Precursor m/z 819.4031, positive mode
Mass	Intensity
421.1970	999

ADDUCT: [2M+Na]+
NEUTRAL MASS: 398.2066
FORMULA: C20H26N6O3
INSTRUMENT: Bruker timsTOF Pro 2
COLLISION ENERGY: 20 eV
CCS: 280.4
